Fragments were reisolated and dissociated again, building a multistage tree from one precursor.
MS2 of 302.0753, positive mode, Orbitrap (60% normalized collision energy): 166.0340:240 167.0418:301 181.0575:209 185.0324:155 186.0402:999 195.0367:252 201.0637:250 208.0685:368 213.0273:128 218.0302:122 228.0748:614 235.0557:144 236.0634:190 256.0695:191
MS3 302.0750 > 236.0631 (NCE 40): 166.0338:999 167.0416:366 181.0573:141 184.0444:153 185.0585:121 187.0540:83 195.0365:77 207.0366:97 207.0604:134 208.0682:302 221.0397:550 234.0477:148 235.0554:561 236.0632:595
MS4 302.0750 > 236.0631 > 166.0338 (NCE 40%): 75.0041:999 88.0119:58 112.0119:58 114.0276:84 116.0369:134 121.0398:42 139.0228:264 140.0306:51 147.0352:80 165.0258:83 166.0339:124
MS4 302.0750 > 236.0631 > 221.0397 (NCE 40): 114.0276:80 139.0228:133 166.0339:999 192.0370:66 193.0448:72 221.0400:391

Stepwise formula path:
C12H11F3N3O3+ -(CH3FO2)-> C11H8F2N3O+ -(C3H4NO)-> C8H4F2N2+
C12H11F3N3O3+ -(CH3FO2)-> C11H8F2N3O+ -(CH3)-> C10H5F2N3O+
1. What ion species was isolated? [M+H]+
2. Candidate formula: C12H10F3N3O3
3. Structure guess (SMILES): FC(F)(F)c1cn2ccc(C(=O)NC(C)C(=O)O)cc2n1
